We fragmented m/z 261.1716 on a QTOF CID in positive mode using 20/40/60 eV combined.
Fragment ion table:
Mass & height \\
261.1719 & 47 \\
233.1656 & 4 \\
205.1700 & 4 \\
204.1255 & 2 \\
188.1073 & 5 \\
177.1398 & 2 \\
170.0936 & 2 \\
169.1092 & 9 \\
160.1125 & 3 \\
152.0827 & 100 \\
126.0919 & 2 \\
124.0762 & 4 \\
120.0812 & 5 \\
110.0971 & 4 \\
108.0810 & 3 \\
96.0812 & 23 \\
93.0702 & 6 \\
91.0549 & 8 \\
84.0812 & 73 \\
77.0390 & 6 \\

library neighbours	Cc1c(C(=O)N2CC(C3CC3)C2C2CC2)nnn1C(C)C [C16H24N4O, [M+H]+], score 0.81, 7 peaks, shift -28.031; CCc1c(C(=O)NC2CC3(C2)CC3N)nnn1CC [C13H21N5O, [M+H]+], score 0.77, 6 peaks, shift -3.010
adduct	[M+H-NH3]+
neutral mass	277.1903
formula	C14H23N5O
fragments	169.1092 C7H13N4O+, 152.0827 C7H10N3O+, 120.0812 C8H10N+, 96.0812 C6H10N+, 93.0702 C7H9+, 91.0549 C7H7+, 84.0812 C5H10N+, 77.0390 C6H5+
smiles	CCc1c(C(=O)NC2CC(N)C23CCC3)nnn1CC
